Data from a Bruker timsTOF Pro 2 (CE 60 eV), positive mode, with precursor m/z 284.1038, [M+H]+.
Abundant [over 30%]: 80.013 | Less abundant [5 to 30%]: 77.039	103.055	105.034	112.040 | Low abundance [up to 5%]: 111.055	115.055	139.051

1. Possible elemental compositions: C7H15ClFN7O2 (+1.9 ppm), C15H13N3O3 (+2.9 ppm), C14H18ClNO3 (-3.5 ppm), C12H17ClF3NO (+5.1 ppm); 29 CHNOPSFCl formulas within 10 ppm
2. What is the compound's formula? C15H13N3O3
3. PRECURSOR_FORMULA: C15H14N3O3+
4. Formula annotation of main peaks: 80.013 C4H2NO+, 77.039 C6H5+
5. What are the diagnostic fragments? 77.039 = phenyl
6. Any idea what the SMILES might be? COc1ccc(=O)n(Cc2cc(-c3ccccc3)on2)n1
